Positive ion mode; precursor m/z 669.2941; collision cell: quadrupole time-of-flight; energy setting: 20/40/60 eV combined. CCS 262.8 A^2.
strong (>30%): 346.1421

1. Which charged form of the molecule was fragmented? [2M+Na]+
2. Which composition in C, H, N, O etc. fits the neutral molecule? C20H21NO3
3. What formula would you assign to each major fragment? 346.1421 C20H21NNaO3+
